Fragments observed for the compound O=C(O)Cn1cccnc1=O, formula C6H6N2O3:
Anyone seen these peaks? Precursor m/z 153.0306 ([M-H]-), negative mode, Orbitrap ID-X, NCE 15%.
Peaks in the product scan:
big peaks, > 30 %:
109.040 [C5H5N2O-]
mid-size peaks, 5–30 %:
41.998 [CNO-]; 82.029
small peaks, ≤ 5 %:
81.022; 153.030 [C6H5N2O3-]
